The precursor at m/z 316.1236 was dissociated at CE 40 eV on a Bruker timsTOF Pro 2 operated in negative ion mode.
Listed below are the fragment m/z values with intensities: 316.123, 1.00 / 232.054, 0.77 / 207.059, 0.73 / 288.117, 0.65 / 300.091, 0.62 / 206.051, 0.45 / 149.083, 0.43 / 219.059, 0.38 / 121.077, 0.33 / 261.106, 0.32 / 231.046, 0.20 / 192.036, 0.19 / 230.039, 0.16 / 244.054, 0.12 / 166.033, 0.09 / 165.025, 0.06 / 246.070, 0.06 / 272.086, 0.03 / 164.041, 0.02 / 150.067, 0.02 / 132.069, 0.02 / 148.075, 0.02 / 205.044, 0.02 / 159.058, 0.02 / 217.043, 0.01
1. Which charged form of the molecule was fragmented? [M-H]-
2. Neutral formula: C15H19N5OS
3. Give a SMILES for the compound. c12c(C(C)C)csc1nc(Cc1nnc(C(C)C)[nH]1)[nH]c2=O
